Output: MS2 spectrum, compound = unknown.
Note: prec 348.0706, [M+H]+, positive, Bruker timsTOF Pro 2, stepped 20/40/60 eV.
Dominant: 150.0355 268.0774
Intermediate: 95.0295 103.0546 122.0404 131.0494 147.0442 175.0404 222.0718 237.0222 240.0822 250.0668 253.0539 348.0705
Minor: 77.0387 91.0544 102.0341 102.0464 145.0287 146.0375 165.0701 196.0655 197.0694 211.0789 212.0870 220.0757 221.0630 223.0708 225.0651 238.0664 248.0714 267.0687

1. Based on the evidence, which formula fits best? C17H14FNO4S
2. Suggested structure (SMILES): CS(=O)(=O)Cc1c(C(=O)Nc2cccc(F)c2)oc2ccccc12
